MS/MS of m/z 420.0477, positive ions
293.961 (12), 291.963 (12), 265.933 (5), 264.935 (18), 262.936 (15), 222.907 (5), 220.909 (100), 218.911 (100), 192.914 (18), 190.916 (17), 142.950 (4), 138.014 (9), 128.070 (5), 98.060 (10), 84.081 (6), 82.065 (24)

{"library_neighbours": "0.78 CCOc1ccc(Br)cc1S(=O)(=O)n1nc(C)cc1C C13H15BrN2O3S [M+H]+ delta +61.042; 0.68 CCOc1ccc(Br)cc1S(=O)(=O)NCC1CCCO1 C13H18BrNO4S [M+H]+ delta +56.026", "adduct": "[M+H]+", "formula": "C16H22BrNO5S", "diagnostic_ions": "84.081 = tetrahydropyridinium (piperidine type)", "groups": "ester; sulfonamide; benzene ring; piperidine; aryl bromide", "smiles": "CCOC(=O)C1CCN(S(=O)(=O)c2cc(Br)ccc2OCC)CC1", "instrument": "Bruker timsTOF Pro 2", "collision_energy": "40 eV", "ccs": "183.0"}
